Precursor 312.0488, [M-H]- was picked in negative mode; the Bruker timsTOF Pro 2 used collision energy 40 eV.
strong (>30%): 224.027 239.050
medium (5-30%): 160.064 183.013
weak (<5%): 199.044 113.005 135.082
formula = C12H15N3O3S2
fragments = 199.044 C9H11O3S-; 183.013 C8H7O3S-
smiles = COc1cc(C)c(S(=O)(=O)Nc2nnc(C)s2)cc1C
